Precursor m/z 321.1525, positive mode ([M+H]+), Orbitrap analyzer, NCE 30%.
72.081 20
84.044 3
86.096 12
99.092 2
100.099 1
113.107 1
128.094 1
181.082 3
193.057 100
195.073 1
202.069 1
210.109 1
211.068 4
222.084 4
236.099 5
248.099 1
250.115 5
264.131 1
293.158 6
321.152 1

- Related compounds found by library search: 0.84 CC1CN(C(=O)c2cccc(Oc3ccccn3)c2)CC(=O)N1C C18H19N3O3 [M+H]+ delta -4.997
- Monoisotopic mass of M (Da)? 320.1449
- Formula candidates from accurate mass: C8H20ClF3N8 (+0.2 ppm), C11H24N6OS2 (-0.2 ppm), C16H18F2N4O (+1.1 ppm), C19H17FN4 (+4.7 ppm); 16 CHNOPSFCl formulas within 5 ppm
- Determine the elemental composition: C16H18F2N4O
- Main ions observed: 293.158 C15H19F2N4+, 250.115 C13H14F2N3+, 193.057 C10H7F2N2+, 86.096 C5H12N+, 72.081 C4H10N+
- Compute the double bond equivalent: 9
- Substructures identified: lactam; tertiary amine; benzene ring; piperazine; pyrazole; aryl fluoride
- Annotated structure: CC1CN(Cc2ccn(-c3c(F)cccc3F)n2)CC(=O)N1C
